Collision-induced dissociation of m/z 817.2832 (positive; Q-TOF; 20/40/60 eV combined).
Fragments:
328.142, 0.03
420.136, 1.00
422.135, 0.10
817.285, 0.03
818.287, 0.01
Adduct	[2M+Na]+
Formula	C21H23N3O3S
Smiles	O=C(NCCN1CCCS1(=O)=O)c1cn(Cc2ccccc2)c2ccccc12
